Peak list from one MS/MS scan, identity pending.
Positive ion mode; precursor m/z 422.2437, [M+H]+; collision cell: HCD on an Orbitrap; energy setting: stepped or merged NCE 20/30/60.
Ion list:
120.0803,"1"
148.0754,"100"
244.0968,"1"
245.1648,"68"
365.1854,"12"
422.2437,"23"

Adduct [M+H]+ -> M = 422.2437 - 1.0073 = 421.2364 Da
Within 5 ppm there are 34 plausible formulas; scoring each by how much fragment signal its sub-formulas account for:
C25H31N3O3 -0.3 ppm, 100%
C20H32ClN7O +1.8 ppm, 100%
C18H31N9OS -1.9 ppm, 100%
Result: C25H31N3O3 (-0.3 ppm, RDBE 12). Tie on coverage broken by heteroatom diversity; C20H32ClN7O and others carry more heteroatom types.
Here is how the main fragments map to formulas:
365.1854 C22H25N2O3+, loss of C3H7N
245.1648 C15H21N2O+, loss of C10H11NO2
148.0754 C9H10NO+, loss of C16H22N2O2
Verdict: N-CYCLOPROPYL-4-({1-[4-(DIMETHYLAMINO)BENZOYL]PIPERIDIN-3-YL}METHOXY)BENZAMIDE, formula C25H31N3O3, SMILES CN(C)c1ccc(C(=O)N2CCCC(COc3ccc(C(=O)NC4CC4)cc3)C2)cc1.
